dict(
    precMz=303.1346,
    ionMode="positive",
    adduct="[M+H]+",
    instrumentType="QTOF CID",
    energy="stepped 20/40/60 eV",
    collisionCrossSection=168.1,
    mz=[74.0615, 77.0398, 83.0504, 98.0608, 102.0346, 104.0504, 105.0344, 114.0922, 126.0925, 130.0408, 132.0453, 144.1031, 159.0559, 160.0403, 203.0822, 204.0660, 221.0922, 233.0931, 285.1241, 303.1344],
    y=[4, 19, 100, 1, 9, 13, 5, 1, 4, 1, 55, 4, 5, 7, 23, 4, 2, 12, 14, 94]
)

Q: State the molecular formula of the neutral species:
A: C16H18N2O4
Q: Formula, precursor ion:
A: C16H19N2O4+
Q: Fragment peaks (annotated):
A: 203.0822 C11H11N2O2+; 132.0453 C8H6NO+; 83.0504 C5H7O+
Q: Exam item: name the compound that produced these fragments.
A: 2-(1,2-benzoxazol-3-yl)-1-{2,6-dioxa-9-azaspiro[4.5]decan-9-yl}ethan-1-one
Q: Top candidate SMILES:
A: O=C(Cc1noc2ccccc12)N1CCOC2(CCOC2)C1
